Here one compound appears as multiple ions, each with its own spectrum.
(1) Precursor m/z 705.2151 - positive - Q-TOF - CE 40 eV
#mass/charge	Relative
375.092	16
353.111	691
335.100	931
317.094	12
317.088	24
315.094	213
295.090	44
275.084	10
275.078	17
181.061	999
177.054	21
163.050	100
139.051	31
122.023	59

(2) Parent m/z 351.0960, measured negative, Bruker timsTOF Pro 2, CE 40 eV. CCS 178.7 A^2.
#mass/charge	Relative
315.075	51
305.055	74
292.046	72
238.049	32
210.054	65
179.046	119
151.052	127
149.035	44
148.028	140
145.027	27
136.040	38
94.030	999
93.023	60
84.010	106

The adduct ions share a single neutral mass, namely 352.1039 from 705.2151 as [2M+H]+, 352.1033 from 351.0960 as [M-H]-.
What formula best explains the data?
C17H15F3N2O3
Exercise: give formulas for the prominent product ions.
from the [M-H]- precursor, 305.055 C15H8F3N2O2-; 179.046 C8H7N2O3-; 151.052 C7H7N2O2-; 148.028 C7H4N2O2-; 94.030 C5H4NO-
Connectivity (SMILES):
O=C(c1cccc(=O)[nH]1)N1CC(O)CC1c1cccc(C(F)(F)F)c1
Record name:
6-{4-hydroxy-2-[3-(trifluoromethyl)phenyl]pyrrolidine-1-carbonyl}-1,2-dihydropyridin-2-one
